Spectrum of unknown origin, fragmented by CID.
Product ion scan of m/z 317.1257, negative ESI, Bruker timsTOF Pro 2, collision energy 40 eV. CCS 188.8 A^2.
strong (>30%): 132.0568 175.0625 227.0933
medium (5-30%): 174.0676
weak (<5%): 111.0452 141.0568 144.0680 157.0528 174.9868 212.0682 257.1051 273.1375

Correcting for [M-H]-, the parent compound comes out at 317.1257 + 1.0073 = 318.1330 Da.
Formula: C15H18N4O4, +0.5 ppm, RDBE 9 (one of 44 candidates at 10 ppm).
Product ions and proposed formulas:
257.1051 C13H13N4O2-, loss of acetic acid (C2H4O2)
227.0933 C12H11N4O-, loss of C3H6O3
175.0625 C8H7N4O-, loss of C7H10O3
132.0568 C7H6N3-, loss of C8H11NO4
111.0452 C6H7O2-, loss of C9H10N4O2
Product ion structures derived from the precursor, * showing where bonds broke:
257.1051 *C1(NC(=O)c2cnc3n[nH]c(C)c3c2)CCOCC1
175.0625 *NC(=O)c1cnc2n[nH]c(C)c2c1
132.0568 *c1cnc2n[nH]c(C)c2c1
Solution: 2-(4-{3-methyl-2H-pyrazolo[3,4-b]pyridine-5-amido}oxan-4-yl)acetic acid (C15H18N4O4), SMILES C(C(=O)O)C1(NC(=O)c2cnc3n[nH]c(C)c3c2)CCOCC1.
